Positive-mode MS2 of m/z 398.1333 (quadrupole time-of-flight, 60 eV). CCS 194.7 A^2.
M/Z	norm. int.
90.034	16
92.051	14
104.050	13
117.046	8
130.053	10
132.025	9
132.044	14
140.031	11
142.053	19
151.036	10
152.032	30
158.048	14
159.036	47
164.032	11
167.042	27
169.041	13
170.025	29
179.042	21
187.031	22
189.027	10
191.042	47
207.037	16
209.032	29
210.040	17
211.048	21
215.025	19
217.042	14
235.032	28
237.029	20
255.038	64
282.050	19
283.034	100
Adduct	[M+H]+
Formula	C18H18F3N3O4
Fragments	283.034 C12H6F3N2O3+, 255.038 C11H6F3N2O2+, 235.032 C11H5F2N2O2+, 211.048 C10H6F3N2+, 209.032 C10H4F3N2+
Groups	carboxylic acid; amide; methoxy; benzene ring; pyrazole; trifluoromethyl
Smiles	COCC(NC(=O)c1ccc(-n2ncc(C(=O)O)c2C(F)(F)F)cc1)C1CC1
